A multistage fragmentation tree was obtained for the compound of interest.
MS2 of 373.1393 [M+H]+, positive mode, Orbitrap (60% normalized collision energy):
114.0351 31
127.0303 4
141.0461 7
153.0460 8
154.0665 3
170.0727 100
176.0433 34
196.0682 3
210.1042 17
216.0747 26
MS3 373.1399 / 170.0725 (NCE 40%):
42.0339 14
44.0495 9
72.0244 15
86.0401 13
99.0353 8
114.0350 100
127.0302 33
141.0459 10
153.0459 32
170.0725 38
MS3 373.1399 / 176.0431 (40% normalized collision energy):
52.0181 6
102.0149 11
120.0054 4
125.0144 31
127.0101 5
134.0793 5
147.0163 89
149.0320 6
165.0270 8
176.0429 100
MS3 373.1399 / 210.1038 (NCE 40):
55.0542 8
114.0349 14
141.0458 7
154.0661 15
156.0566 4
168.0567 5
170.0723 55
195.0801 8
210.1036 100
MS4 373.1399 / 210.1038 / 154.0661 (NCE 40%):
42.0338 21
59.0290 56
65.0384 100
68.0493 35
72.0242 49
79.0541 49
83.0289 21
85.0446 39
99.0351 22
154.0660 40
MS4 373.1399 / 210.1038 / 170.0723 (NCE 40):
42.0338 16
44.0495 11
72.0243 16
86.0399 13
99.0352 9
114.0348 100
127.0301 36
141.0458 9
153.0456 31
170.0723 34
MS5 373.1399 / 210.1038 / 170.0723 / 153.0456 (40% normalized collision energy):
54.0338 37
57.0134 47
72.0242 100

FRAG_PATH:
C15H17F4N6O+, minus C8H8F3N3 gives C7H9FN3O+
C15H17F4N6O+, minus C9H12FN3O gives C6H5F3N3+
C15H17F4N6O+, minus C5H4F3N3 gives C10H13FN3O+, minus C2H4N2 gives C8H9FNO+
C15H17F4N6O+, minus C5H4F3N3 gives C10H13FN3O+, minus C3H4 gives C7H9FN3O+, minus H3N gives C7H6FN2O+
{"formula": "C15H16F4N6O", "smiles": "Cc1nc(N(C)CC2CN(c3cc(C(F)(F)F)ncn3)C2)[nH]c(=O)c1F"}
